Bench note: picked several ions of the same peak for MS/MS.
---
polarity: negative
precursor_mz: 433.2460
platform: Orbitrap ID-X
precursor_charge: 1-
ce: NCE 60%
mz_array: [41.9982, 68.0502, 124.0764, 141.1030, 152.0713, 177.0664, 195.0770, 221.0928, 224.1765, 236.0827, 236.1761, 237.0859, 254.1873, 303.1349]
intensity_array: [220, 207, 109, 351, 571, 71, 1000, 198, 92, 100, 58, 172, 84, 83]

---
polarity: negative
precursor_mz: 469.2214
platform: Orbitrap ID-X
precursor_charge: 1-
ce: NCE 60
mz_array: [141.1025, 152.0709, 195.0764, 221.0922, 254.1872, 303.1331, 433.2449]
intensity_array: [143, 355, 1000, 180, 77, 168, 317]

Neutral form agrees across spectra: 434.2533 from 433.2460 as [M-H]-; 434.2520 from 469.2214 as [M+Cl]-.
- Which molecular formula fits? C22H34N4O5
- What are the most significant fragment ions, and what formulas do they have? from the [M-H]- precursor, 195.0770 C9H11N2O3-; 152.0713 C8H10NO2-; 141.1030 C7H13N2O-; 68.0502 C4H6N-; 41.9982 CNO-
- Canonical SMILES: COC(=O)c1c(C)[nH]c(C(=O)N2CCC(CC(=O)NCCN3CCOCC3)CC2)c1C
